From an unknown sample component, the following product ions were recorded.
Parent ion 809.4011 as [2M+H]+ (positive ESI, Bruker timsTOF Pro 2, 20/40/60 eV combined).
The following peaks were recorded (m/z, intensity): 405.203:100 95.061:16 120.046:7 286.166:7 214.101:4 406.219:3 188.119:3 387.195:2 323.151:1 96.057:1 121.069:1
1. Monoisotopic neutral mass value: 404.1961
2. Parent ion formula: C44H49N12O4+
3. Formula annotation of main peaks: 405.203 C22H25N6O2+; 120.046 C7H6NO+; 95.061 C5H7N2+
4. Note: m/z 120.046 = C7H6NO+
5. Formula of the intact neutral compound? C22H24N6O2
6. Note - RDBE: 14
7. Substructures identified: amide, aniline nitrogen, urea, benzene ring, imidazole
8. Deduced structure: Cc1ccc(NC(=O)c2ccc(NCc3nccn3C)cc2)cc1N1CCNC1=O
